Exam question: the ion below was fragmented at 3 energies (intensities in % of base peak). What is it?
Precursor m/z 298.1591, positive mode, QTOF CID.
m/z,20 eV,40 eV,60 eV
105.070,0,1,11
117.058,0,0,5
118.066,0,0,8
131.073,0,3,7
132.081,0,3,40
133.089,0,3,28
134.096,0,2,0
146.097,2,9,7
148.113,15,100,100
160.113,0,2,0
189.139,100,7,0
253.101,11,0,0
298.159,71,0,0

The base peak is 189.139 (C12H17N2+) when the collision energy is low and 148.113 (C10H14N+) when it is high.
Ion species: [M+H]+. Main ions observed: 253.101 C12H17N2O2S+, 189.139 C12H17N2+, 148.113 C10H14N+, 133.089 C9H11N+, 132.081 C9H10N+, 105.070 C8H9+. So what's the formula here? C14H23N3O2S. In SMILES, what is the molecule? Cc1ccc(N2CCN(S(=O)(=O)N(C)C)CC2)c(C)c1.
